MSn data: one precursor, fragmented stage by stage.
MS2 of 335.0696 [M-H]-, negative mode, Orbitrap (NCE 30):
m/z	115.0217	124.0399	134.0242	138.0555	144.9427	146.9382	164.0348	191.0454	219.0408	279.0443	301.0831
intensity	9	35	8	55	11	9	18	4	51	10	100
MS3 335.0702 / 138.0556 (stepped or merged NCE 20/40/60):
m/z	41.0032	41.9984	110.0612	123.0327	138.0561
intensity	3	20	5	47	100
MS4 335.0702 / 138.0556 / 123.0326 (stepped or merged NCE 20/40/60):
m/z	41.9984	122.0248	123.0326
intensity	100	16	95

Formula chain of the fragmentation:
C15H15N2O5S-, minus C8H7NO3S gives C7H8NO2-, minus CH3 gives C6H5NO2-
{"formula": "C15H16N2O5S", "smiles": "CC1SC(C)C(=O)N(CC(=O)Nc2ccc3c(c2)OCO3)C1=O"}
